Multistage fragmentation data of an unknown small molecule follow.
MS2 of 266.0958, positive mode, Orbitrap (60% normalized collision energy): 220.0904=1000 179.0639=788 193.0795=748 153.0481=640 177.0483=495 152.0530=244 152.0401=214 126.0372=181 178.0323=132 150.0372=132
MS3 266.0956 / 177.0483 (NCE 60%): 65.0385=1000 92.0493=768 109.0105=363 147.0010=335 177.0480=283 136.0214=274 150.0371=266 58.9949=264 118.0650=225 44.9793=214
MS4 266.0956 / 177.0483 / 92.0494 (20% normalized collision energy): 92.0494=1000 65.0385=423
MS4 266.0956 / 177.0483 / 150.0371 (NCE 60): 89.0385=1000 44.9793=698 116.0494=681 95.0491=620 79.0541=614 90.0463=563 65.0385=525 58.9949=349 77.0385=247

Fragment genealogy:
C12H16N3O2S+, minus C3H7NO2 gives C9H9N2S+, minus CHN gives C8H8NS+
Which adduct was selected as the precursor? [M+H]+
What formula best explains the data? C12H15N3O2S
Enter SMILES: Cc1nc(NC(C)C(=O)O)c2c(C)c(C)sc2n1
